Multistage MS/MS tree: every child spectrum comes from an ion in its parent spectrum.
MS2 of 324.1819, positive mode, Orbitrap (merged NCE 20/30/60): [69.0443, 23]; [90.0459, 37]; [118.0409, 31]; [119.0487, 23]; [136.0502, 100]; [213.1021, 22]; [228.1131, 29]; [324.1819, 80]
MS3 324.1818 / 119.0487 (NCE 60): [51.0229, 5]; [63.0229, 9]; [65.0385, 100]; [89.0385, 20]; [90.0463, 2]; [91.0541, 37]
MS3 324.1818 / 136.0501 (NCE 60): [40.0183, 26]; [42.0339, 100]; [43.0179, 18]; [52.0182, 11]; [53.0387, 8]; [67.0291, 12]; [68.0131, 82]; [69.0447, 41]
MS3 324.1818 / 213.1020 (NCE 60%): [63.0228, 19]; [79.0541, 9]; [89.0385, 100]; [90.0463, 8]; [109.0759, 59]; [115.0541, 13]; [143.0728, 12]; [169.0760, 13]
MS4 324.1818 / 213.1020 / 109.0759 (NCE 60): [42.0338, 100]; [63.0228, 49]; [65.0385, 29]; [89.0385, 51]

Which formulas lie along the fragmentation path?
C18H22N5O+, minus C10H15N5 gives C8H7O+
C18H22N5O+, minus C12H16N2 gives C6H6N3O+
C18H22N5O+, minus C5H9N3 gives C13H13N2O+, minus C7H4O gives C6H9N2+
1. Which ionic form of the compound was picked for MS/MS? [M+H]+
2. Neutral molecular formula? C18H21N5O
3. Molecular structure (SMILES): Cc1cc(C)n(Cc2cccc(C(=O)Nc3c(C)n[nH]c3C)c2)n1
